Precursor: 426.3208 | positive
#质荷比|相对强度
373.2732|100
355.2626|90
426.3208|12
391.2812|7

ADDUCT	[M+NH4]+
FORMULA	C24H40O5
CLASS	Bile acids, alcohols and derivatives
NP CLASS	Terpenoids / Steroids / Cholane steroids
SMILES	CC(CCC(=O)O)C1CCC2C3C(O)CC4CC(O)CCC4(C)C3CC(O)C12C
NAME	cholic acid
INSTRUMENT	Orbitrap ID-X
COLLISION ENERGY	NCE 15%
